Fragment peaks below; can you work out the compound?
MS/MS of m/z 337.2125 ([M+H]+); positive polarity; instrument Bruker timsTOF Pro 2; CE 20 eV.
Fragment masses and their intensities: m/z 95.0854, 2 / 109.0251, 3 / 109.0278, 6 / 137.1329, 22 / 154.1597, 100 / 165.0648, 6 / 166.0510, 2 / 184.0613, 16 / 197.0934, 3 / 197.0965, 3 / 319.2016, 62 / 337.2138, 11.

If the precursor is [M+H]+, then M = 337.2125 - 1.0073 = 336.2052 Da.
How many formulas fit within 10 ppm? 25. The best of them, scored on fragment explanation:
C18H28N2O4 +0.9 ppm, 99%
C11H28N8O2S -1.1 ppm, 93%
C14H24N8O2 +8.9 ppm, 92%
We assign C18H28N2O4, which fits the MS/MS peaks best (+0.9 ppm; RDBE = 6).
Explained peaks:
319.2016 C18H27N2O3+, loss of water (H2O)
165.0648 C8H9N2O2+, loss of C10H20O2
154.1597 C10H20N+, loss of C8H9NO4
137.1329 C10H17+, loss of C8H12N2O4
109.0278 C6H5O2+, loss of C12H24N2O2
Assign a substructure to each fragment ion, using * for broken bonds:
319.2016 *CC1(NC(=O)CNC(=O)c2ccoc2C)CC(C)CC(C)(C)C1
154.1597 *CC1(N*)CC(C)CC(C)(C)C1
137.1329 *CC1(*)CC(C)CC(C)(C)C1
109.0278 *C(=O)c1ccoc1C
Record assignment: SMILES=CC1CC(C)(C)CC(CO)(NC(=O)CNC(=O)c2ccoc2C)C1; formula=C18H28N2O4
Similar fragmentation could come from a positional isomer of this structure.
